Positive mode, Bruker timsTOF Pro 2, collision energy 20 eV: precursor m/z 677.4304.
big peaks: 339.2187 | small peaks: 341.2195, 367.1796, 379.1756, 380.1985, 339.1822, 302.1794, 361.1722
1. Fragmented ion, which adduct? [2M+H]+
2. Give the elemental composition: C20H26N4O
